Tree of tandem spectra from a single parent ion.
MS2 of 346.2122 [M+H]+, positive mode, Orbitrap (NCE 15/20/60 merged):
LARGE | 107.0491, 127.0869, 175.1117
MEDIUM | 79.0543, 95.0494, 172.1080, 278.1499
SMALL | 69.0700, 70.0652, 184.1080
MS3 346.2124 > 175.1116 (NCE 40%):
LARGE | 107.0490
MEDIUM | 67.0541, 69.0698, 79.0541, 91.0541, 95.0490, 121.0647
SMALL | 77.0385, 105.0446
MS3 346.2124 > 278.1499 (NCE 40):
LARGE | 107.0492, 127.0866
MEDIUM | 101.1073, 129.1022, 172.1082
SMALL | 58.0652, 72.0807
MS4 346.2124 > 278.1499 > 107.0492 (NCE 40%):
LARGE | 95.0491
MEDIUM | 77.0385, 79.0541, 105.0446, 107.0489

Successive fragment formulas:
C19H28N3O3+ -(C7H13N3O2)-> C12H15O+
C19H28N3O3+ -(C5H8)-> C14H20N3O3+ -(C7H13N3O2)-> C7H7O+
formula: C19H27N3O3
smiles: CC1CN(C(=O)NCc2ccccc2OC2CCCC2)CC(=O)N1C
